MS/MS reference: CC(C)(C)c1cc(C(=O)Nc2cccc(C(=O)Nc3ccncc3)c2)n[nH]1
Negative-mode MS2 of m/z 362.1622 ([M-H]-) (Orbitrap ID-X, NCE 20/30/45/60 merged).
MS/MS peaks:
- > 30 %: 44.9977 238.0621 [C13H8N3O2-] 362.1622 [C20H20N5O2-]
- 5–30 %: 41.9982 [CNO-] 119.0247 [C6H3N2O-] 123.0925 [C7H11N2-] 212.0827 [C12H10N3O-] 319.1565
